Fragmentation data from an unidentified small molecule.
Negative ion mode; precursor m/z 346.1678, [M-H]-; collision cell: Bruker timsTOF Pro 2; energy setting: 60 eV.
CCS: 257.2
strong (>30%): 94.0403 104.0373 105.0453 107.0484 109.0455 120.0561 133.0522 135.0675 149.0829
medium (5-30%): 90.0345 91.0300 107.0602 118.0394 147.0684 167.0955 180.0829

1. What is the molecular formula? C17H22FN5O2
2. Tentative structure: COC1CN(CC(=O)NCc2ccc(C)c(F)c2)CC1c1c[nH]nn1
